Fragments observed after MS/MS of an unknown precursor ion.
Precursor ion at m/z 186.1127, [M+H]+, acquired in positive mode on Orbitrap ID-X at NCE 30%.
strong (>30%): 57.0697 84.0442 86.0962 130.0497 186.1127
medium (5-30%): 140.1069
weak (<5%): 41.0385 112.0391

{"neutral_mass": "185.1052", "precursor_ion": "C9H16NO3+", "neutral_losses": "CH2O2 (formic acid (or H2O + CO)) to 140.1069; C4H8 (butene) to 130.0497", "diagnostic_ions": "57.0697 = butyl cation", "formula": "C9H15NO3", "groups": "carboxylic acid; lactam", "smiles": "CC(C)CN1CC(C(=O)O)CC1=O"}
